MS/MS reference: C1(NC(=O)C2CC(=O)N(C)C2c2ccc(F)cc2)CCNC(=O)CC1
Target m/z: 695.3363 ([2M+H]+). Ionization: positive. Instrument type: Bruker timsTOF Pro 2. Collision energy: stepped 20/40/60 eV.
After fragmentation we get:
348.172: 100% [C18H23FN3O3+] / 194.098: 13% [C11H13FNO+] / 138.072: 7% [C8H9FN+] / 129.102: 3% [C6H13N2O+]
Ion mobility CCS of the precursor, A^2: 258.1
